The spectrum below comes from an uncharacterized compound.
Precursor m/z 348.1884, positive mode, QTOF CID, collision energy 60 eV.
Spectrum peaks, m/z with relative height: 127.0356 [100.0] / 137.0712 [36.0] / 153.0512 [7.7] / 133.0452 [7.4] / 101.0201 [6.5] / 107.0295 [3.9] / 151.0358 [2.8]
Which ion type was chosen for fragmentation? [M+H]+
Neutral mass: 347.1809
Elemental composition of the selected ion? C19H24F2N3O+
Write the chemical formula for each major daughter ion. 153.0512 C9H7F2+, 137.0712 C7H9N2O+, 133.0452 C9H6F+, 127.0356 C7H5F2+, 107.0295 C7H4F+
m/z 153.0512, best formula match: C9H7F2+
Which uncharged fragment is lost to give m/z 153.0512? C10H17N3O
Elemental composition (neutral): C19H23F2N3O
Ring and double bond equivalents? 9
Functional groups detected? amide, benzene ring, piperidine, pyrazole, aryl fluoride
Output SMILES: n1(C)nc(C)c(C(=O)N2CCC(Cc3ccc(F)c(F)c3)CC2)c1C
Name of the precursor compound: 4-[(3,4-difluorophenyl)methyl]-1-(1,3,5-trimethyl-1H-pyrazole-4-carbonyl)piperidine
